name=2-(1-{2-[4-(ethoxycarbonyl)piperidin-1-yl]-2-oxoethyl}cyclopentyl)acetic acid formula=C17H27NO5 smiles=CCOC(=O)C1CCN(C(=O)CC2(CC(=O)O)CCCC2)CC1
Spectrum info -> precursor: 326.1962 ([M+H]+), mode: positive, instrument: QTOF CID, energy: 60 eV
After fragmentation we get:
(67.0546; 33) [C5H7+] (79.0543; 35) [C6H7+] (81.0701; 69) [C6H9+] (82.0652; 14) [C5H8N+] (84.0808; 87) [C5H10N+] (94.0655; 18) [C6H8N+] (95.0860; 43) [C7H11+] (109.0651; 30) [C7H9O+] (110.0601; 9) [C6H8NO+] (112.0760; 100) [C6H10NO+] (128.0711; 25) [C6H10NO2+] (158.1188; 22) [C8H16NO2+]
